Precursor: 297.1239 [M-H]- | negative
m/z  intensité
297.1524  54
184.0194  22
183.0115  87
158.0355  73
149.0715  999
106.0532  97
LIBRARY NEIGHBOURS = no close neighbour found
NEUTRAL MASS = 298.1317
CANDIDATE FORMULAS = C14H22ClF3O (+0.2 ppm), C9H22N4O5S (+0.3 ppm), C12H19ClN6O (+1.0 ppm), C17H18N2O3 (-1.9 ppm), C9H20ClFN6O2 (-2.9 ppm); 16 CHNOPSFCl formulas within 5 ppm
FORMULA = C17H18N2O3
SMILES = CC(=O)Nc1ccc(NC(=O)COCc2ccccc2)cc1
INSTRUMENT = Orbitrap ID-X
COLLISION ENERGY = NCE 45
